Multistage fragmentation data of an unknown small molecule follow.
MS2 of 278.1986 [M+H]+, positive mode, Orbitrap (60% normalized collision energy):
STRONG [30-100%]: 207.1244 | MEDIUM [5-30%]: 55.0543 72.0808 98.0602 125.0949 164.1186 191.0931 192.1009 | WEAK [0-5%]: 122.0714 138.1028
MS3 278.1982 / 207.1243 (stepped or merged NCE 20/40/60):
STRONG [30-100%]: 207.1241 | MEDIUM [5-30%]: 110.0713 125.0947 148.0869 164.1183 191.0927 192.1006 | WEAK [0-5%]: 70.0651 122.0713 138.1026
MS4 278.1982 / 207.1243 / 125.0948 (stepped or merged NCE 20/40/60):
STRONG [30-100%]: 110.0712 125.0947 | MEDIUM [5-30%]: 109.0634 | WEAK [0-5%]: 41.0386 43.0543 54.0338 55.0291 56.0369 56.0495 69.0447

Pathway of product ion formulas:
C14H24N5O+, minus C4H9N gives C10H15N4O+, minus C4H4NO gives C6H11N3+
FORMULA: C14H23N5O
SMILES: CC(C)c1nnc2n1CC(NC(=O)N1CCCC1)CC2
